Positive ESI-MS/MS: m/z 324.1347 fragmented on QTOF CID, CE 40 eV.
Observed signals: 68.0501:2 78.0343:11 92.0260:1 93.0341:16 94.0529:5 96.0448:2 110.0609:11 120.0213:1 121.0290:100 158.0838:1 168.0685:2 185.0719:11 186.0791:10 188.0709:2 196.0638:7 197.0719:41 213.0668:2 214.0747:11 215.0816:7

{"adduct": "[M+H]+", "formula": "C18H17N3O3", "smiles": "Cc1noc(C)c1COc1cccc(C(=O)Nc2ccccn2)c1"}
